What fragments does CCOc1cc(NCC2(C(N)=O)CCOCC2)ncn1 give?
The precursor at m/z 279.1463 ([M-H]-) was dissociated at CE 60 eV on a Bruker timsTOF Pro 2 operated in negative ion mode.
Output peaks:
strong (>30%): 98.0614 [C5H8NO-] 108.0455 [C6H6NO-] 109.0284 [C6H5O2-] 110.0607 [C6H8NO-] 128.0711 [C6H10NO2-]
medium (5-30%): 65.9962 83.0492 [C5H7O-] 126.0569 [C6H8NO2-] 174.0667 [C9H8N3O-]
weak (<5%): 109.9885
